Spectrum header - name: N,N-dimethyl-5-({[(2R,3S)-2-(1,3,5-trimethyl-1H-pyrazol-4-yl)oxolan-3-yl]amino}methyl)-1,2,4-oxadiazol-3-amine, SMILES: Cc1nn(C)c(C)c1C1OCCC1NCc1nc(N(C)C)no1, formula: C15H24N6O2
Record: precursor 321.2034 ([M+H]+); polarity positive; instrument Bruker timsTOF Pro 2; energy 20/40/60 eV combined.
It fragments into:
111.092 <40> "C6H11N2+"; 123.092 <100> "C7H11N2+"; 151.087 <29> "C8H11N2O+"; 179.119 <48> "C10H15N2O+"; 211.119 <34> "C9H15N4O2+"; 291.193 <18> "C14H23N6O+"; 303.193 <34> "C15H23N6O+"; 321.204 <21> "C15H25N6O2+".
